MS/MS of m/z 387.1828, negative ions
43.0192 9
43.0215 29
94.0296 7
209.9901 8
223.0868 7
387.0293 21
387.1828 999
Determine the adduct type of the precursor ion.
[M-H]-
So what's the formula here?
C23H24N4O2
Instrument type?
Orbitrap ID-X
Collision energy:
NCE 20%
